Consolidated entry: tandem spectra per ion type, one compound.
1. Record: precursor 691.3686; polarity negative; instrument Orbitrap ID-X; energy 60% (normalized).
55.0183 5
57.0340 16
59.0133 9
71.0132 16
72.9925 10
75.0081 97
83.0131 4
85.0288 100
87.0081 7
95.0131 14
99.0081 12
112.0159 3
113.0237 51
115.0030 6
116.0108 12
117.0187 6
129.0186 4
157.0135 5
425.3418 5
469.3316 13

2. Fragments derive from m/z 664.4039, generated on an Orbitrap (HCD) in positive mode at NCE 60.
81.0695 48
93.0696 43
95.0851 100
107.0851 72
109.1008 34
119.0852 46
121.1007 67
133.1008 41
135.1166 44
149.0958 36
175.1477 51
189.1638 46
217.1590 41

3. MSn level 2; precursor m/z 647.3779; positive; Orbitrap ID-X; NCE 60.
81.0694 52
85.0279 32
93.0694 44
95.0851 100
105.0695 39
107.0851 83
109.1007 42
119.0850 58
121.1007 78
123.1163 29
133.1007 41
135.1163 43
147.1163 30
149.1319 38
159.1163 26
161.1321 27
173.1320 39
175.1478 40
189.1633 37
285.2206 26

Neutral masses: 646.3704 from 691.3686 as [M+HCOO]-; 646.3701 from 664.4039 as [M+NH4]+; 646.3706 from 647.3779 as [M+H]+.
Determine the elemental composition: C36H54O10
Annotated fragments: from the [M+H]+ precursor, 121.1007 C9H13+, 119.0850 C9H11+, 107.0851 C8H11+, 95.0851 C7H11+, 81.0694 C6H9+
Structure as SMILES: CC1(C(=O)O)CCC2(C)CCC3(C)C(=CC(=O)C4C5(C)CCC(OC6OC(C(=O)O)C(O)C(O)C6O)C(C)(C)C5CCC43C)C2C1
What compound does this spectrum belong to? Monoglucuronylglycyrrhetinic acid
